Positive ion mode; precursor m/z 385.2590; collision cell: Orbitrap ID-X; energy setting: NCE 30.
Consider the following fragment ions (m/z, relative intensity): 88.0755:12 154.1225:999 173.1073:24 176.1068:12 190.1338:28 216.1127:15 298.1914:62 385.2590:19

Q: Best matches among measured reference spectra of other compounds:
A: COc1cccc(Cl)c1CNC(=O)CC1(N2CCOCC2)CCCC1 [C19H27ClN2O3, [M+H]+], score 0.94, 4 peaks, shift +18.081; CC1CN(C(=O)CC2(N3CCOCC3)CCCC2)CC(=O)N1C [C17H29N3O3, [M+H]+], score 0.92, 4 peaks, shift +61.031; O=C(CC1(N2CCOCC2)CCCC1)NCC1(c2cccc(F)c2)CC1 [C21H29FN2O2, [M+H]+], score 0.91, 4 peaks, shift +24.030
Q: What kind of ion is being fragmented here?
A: [M+H]+
Q: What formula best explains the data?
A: C22H32N4O2
Q: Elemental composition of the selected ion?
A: C22H33N4O2+
Q: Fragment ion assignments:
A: 298.1914 C18H24N3O+, 154.1225 C9H16NO+
Q: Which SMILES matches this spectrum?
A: Cn1nccc1C1=CC2CCC(C1)N2C(=O)CC1(N2CCOCC2)CCCC1
